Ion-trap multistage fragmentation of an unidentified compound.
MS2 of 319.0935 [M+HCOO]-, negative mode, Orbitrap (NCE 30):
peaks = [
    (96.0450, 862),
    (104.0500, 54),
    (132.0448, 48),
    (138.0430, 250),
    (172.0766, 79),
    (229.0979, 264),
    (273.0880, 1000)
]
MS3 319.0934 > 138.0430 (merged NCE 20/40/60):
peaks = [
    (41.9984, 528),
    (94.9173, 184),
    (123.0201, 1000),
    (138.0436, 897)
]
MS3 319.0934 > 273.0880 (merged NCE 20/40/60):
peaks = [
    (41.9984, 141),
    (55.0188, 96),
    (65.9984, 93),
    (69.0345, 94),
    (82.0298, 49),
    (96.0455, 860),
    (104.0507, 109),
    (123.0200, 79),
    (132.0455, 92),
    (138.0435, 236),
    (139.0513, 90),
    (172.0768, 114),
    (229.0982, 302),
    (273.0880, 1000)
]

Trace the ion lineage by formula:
C15H15N2O6- -(C9H9O4)-> C6H6N2O2-
C15H15N2O6- -(CH2O2)-> C14H13N2O4-
From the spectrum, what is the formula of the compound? C14H14N2O4. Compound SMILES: Cc1noc(C)c1C(=O)NCc1cccc(C(=O)O)c1.
